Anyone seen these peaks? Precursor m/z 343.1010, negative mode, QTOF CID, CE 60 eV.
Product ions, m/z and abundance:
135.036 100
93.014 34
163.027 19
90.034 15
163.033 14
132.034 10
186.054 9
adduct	[M-H]-
candidate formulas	C17H14F2N4O2 (-0.6 ppm), C18H18FN2O2P (-2.1 ppm), C14H23F3O2S2 (-2.6 ppm), C11H17ClN8O3 (-8.5 ppm); 85 CHNOPSFCl formulas within 10 ppm
formula	C17H14F2N4O2
fragments	93.014 C6H2F-
smiles	COc1ccc(-c2nc(CNC(=O)c3ccc(F)cc3F)n[nH]2)cc1
